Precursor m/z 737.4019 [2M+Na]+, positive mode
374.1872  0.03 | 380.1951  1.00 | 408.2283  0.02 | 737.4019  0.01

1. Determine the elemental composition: C20H27N3O3
2. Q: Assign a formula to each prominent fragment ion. 380.1951 C20H27N3NaO3+
3. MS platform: Bruker timsTOF Pro 2
4. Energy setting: 20/40/60 eV combined
5. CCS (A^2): 261.9
